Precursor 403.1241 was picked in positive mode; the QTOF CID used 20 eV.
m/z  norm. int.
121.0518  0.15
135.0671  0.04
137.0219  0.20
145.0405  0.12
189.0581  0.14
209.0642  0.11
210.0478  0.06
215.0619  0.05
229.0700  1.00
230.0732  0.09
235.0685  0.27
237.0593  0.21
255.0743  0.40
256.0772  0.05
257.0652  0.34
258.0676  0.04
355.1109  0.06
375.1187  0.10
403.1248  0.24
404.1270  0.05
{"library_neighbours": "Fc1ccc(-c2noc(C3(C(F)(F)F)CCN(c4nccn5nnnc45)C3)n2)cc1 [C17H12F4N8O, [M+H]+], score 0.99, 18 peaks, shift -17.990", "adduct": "[M+H]+", "candidate_formulas": "C19H16F6N2O (+0.4 ppm), C20H25Cl2FO3 (+0.9 ppm), C17H13F3N8O (+0.9 ppm); 180 CHNOPSFCl formulas within 10 ppm", "formula": "C17H13F3N8O", "smiles": "c1(-c2ccccc2)noc(C2(C(F)(F)F)CCN(c3nccn4nnnc34)C2)n1", "name": "3-phenyl-5-(1-{[1,2,3,4]tetrazolo[1,5-a]pyrazin-8-yl}-3-(trifluoromethyl)pyrrolidin-3-yl)-1,2,4-oxadiazole"}
